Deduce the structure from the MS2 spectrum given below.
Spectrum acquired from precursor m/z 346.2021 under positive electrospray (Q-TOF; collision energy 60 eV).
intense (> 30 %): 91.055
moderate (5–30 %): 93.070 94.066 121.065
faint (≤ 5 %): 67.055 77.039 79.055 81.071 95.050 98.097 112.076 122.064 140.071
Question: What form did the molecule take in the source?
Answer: [M+H]+
Question: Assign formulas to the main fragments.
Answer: 121.065 C8H9O+; 112.076 C6H10NO+; 94.066 C6H8N+; 93.070 C7H9+; 91.055 C7H7+; 81.071 C6H9+
Question: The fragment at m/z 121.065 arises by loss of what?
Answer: C12H19NO3
Question: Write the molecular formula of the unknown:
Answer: C20H27NO4
Question: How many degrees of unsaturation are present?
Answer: 8
Question: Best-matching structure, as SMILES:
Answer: COc1ccccc1C1(CNC(=O)C2CCC(C(=O)O)C2)CCCC1
